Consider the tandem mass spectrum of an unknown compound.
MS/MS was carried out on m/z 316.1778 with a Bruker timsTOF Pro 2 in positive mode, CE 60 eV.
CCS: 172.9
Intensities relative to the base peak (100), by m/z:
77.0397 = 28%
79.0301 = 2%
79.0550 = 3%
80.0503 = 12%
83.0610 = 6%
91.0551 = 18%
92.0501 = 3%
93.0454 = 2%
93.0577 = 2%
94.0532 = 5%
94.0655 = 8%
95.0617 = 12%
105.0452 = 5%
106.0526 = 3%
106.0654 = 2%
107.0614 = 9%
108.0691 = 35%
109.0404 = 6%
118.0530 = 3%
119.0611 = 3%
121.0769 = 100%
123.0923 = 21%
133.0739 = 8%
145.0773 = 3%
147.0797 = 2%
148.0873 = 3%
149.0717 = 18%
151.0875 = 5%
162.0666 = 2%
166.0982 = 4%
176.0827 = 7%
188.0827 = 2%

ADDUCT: [M+H]+
FORMULA: C16H21N5O2
SMILES: CCc1nnc(C)cc1C(=O)NC1CCOC1c1ccnn1C
NAME: 3-ethyl-6-methyl-N-[(2S,3S)-2-(1-methyl-1H-pyrazol-5-yl)oxolan-3-yl]pyridazine-4-carboxamide
